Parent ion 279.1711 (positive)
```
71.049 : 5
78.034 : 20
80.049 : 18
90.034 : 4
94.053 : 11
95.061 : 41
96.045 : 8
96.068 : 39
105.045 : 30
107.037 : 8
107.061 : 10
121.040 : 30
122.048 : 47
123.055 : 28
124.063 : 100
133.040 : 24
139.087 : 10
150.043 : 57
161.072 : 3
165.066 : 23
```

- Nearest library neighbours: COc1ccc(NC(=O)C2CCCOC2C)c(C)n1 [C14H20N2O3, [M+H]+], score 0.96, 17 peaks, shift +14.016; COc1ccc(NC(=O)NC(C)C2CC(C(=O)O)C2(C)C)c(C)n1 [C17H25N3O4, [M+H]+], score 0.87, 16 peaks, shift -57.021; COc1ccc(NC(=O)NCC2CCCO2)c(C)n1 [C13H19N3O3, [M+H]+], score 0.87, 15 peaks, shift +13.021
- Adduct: [M+H]+
- Which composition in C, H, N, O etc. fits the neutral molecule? C15H22N2O3
- Groups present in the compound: amide; methoxy; pyridine
- Inferred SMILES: CCC1OCCCC1C(=O)Nc1ccc(OC)nc1C
- Which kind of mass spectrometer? Bruker timsTOF Pro 2
- Which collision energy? 60 eV
- Collision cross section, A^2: 165.4
